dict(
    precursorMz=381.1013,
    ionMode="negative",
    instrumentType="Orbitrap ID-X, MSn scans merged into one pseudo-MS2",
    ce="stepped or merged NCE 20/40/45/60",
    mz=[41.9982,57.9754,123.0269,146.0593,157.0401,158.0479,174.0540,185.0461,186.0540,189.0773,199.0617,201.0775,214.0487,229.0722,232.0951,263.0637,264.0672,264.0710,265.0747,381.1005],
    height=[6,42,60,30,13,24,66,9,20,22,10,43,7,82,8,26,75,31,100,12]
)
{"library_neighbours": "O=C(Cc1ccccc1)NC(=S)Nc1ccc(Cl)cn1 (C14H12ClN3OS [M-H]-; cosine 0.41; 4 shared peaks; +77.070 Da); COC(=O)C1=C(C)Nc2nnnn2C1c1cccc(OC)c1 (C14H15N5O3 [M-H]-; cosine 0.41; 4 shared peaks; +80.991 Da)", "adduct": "[M-H]-", "formula": "C19H18N4O3S", "fragments": "229.0722 C11H9N4O2-; 174.0540 C8H6N4O-; 123.0269 C7H7S-", "rdbe": "13", "smiles": "CSc1ccccc1C(=O)Nc1nn(C)c2c1C(c1ccco1)CC(=O)N2"}
